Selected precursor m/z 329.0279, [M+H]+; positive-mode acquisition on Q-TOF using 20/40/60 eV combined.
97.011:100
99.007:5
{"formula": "C14H14Cl2N2OS", "precursor_ion": "C14H15Cl2N2OS+", "fragments": "97.011 C5H5S+", "rdbe": "8", "smiles": "CN(CC(=O)Nc1cc(Cl)cc(Cl)c1)Cc1cccs1"}
